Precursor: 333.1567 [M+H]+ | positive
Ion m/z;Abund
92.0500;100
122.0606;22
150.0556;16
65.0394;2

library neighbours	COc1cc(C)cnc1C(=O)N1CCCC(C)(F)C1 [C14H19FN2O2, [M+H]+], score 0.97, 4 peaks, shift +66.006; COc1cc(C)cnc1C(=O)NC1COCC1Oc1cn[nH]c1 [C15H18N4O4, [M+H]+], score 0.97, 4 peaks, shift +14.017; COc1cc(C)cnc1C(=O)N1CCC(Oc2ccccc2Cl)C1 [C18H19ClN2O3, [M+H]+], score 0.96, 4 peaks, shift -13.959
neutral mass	332.1485
formula	C16H20N4O4
precursor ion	C16H21N4O4+
fragments	150.0556 C8H8NO2+, 122.0606 C7H8NO+, 92.0500 C6H6N+
smiles	COc1cc(C)cnc1C(=O)N1CC(OC)CC1c1nc(C)no1
instrument	Bruker timsTOF Pro 2
collision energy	40 eV
ccs	173.5
